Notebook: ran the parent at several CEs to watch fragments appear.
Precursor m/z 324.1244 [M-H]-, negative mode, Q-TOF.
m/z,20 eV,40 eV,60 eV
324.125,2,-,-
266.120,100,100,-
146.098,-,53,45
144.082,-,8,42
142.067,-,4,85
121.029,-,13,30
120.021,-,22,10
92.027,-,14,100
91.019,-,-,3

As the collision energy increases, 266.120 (C17H16NO2-) gives way to 92.027 (C6H4O-) as the dominant ion.
{"fragments": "266.120 C17H16NO2-, 146.098 C10H12N-, 144.082 C10H10N-, 142.067 C10H8N-, 121.029 C7H5O2-, 120.021 C7H4O2-, 92.027 C6H4O-", "formula": "C19H19NO4", "smiles": "Cc1cccc2c1CCCN2C(=O)c1ccc(OCC(=O)O)cc1"}
